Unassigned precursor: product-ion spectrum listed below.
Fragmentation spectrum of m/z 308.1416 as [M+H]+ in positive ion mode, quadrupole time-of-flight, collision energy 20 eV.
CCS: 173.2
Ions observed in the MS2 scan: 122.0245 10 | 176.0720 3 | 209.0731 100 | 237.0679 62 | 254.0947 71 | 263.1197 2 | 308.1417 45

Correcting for [M+H]+, the parent compound comes out at 308.1416 - 1.0073 = 307.1343 Da.
Formula: C15H18FN3O3, +3.6 ppm, RDBE 8 (one of 34 candidates at 10 ppm).
Peak-by-peak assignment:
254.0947 C11H13FN3O3+, loss of C4H6
237.0679 C11H10FN2O3+, loss of C4H9N
209.0731 C10H10FN2O2+, loss of C5H9NO
Substructures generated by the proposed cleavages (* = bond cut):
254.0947 *Oc1cc(C(=O)N2CC(F)CC2C(N)=O)ccn1
237.0679 *Oc1cc(C(=O)N2CC(F)CC2C(*)=O)ccn1
209.0731 *Oc1cc(C(=O)N2CC(F)CC2*)ccn1
Assigned: (2S,4R)-1-(2-cyclobutoxypyridine-4-carbonyl)-4-fluoropyrrolidine-2-carboxamide / C15H18FN3O3 / NC(=O)C1CC(F)CN1C(=O)c1ccnc(OC2CCC2)c1
